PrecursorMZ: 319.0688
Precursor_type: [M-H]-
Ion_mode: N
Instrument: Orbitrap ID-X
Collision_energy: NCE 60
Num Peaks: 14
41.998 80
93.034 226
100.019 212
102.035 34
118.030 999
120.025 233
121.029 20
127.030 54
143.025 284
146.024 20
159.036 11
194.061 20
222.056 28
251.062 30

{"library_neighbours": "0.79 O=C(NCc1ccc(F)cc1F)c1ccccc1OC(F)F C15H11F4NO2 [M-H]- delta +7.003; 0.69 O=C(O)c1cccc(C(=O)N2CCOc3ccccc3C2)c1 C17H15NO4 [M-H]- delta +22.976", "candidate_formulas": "C10H13FN4O7 (-2.3 ppm), C22H9FN2 (+3.4 ppm), C16H11F3N2O2 (-3.7 ppm); 38 CHNOPSFCl formulas within 5 ppm", "formula": "C16H11F3N2O2", "fragments": "120.025 C7H3FN-; 118.030 C7H4NO-; 100.019 C7H2N-; 93.034 C6H5O-; 41.998 CNO-", "name": "N-[(4-cyano-2-fluorophenyl)methyl]-2-(difluoromethoxy)benzamide", "smiles": "N#Cc1ccc(CNC(=O)c2ccccc2OC(F)F)c(F)c1"}
